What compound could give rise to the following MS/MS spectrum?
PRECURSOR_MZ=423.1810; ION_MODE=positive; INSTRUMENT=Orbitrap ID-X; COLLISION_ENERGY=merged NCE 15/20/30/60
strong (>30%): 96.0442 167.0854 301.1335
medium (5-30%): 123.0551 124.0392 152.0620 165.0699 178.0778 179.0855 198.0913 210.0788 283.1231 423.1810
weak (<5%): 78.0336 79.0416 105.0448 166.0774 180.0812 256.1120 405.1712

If [M+H]+ is correct, the neutral compound is 423.1810 - 1.0073 = 422.1737 Da.
Searched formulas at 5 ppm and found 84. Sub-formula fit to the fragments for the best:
C18H26N6O4S +0.2 ppm, 100%
C16H20F2N10O2 -0.4 ppm, 100%
C26H22N4O2 -1.3 ppm, 100%
C17H24FN8O2P -1.6 ppm, 100%
Rather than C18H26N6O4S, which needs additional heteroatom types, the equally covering C26H22N4O2 is selected (-1.3 ppm, RDBE 18).
Interpreting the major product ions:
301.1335 C20H17N2O+, loss of C6H6N2O
283.1231 C20H15N2+, loss of C6H8N2O2
210.0788 C13H10N2O+, loss of C13H13N2O
179.0855 C14H11+, loss of C12H12N4O2
178.0778 C14H10+, loss of C12H13N4O2
Cleaved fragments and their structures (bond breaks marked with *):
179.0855 *C(c1ccccc1)C(*)c1ccccc1
178.0778 *C(c1ccccc1)C(*)c1ccccc1
All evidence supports C26H22N4O2 with the connectivity O=C(NC(c1ccccc1)C(NC(=O)c1ccccn1)c1ccccc1)c1ccccn1.
